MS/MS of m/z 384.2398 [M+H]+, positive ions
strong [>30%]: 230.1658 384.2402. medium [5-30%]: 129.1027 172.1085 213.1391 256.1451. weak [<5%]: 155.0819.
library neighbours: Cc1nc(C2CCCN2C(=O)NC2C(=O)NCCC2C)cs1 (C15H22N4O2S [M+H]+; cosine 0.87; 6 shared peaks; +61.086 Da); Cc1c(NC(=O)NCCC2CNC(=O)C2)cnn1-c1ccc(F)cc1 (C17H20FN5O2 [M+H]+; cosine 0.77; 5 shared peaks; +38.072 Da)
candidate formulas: C21H29N5O2 (+1.0 ppm), C16H32F3N5S (-1.4 ppm), C18H33N5O2S (-7.8 ppm); 34 CHNOPSFCl formulas within 10 ppm
formula: C21H29N5O2
precursor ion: C21H30N5O2+
smiles: C(=O)(NCC1CN(C(C)=O)C1)NC(c1nc2ccccc2[nH]1)C1CCCCC1
instrument: Bruker timsTOF Pro 2
collision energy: 20 eV
ccs: 193.1
